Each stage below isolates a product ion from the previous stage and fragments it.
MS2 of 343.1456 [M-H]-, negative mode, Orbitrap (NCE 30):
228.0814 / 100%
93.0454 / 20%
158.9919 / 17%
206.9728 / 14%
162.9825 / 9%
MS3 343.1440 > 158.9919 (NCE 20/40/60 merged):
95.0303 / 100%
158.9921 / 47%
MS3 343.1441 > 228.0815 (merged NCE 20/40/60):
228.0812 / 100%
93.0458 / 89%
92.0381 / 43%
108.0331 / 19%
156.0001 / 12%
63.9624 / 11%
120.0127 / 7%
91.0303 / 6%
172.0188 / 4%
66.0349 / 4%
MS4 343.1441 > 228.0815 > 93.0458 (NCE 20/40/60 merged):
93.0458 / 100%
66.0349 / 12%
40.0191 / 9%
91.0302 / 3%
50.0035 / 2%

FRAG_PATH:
C14H23N4O4S- -(C5H9NO2)-> C9H14N3O2S- -(C4H9NO2S)-> C5H5N2-
Formula: C14H24N4O4S
Name: 1-[5-(tert-butylsulfamoyl)pyridin-2-yl]-3-[(2R)-1-hydroxybutan-2-yl]urea
Smiles: CCC(CO)NC(=O)Nc1ccc(S(=O)(=O)NC(C)(C)C)cn1
